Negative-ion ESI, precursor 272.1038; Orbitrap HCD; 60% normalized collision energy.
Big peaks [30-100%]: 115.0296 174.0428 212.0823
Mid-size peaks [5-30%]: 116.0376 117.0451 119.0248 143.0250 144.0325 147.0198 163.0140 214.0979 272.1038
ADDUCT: [M-H]-
FORMULA: C14H15N3O3
SMILES: COC(=O)c1n[nH]c2ccc(C(=O)N3CCCC3)cc12
